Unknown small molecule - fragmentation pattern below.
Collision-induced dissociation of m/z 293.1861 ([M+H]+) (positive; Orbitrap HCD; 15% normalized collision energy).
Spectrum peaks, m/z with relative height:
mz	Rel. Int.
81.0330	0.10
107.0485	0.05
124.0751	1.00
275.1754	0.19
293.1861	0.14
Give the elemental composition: C16H24N2O3. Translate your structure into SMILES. O=C(NCCC1CCCCC1O)NC1CC1c1ccco1. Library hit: 3-[(1RS&,2RS&)-2-(furan-2-yl)cyclopropyl]-1-{2-[(1RS,2RS)-2-hydroxycyclohexyl]ethyl}urea.
